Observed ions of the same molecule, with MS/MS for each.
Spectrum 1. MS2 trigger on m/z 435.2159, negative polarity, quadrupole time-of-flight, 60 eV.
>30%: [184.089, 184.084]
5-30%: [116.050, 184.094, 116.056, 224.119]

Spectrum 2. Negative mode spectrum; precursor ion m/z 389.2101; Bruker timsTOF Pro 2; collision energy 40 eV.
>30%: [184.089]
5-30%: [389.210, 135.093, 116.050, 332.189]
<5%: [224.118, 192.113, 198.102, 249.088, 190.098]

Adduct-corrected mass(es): 390.2177 from 435.2159 as [M+HCOO]-, 390.2174 from 389.2101 as [M-H]-.
Question: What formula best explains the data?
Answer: C22H26N6O
Question: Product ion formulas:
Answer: from the [M+HCOO]- precursor, 224.119 C14H14N3-; 184.089 C11H10N3-; 116.050 C8H6N-
Question: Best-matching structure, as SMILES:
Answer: Cc1c(C2C(CNc3ccnc(Cc4ccccc4)n3)CC(=O)N2C)cnn1C
